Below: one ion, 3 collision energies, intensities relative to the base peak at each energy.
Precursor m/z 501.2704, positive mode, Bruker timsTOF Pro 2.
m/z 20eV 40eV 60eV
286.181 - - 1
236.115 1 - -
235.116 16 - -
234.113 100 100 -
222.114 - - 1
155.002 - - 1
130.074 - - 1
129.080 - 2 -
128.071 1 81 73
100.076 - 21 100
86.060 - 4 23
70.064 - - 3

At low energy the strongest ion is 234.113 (C13H16NO3+), but at high energy 100.076 (C5H10NO+) outgrows it.
adduct: [2M+H]+
fragments: 234.113 C13H16NO3+; 128.071 C6H10NO2+; 100.076 C5H10NO+; 86.060 C4H8NO+
formula: C13H18N2O3
smiles: NCc1ccc(OCC(=O)N2CCOCC2)cc1
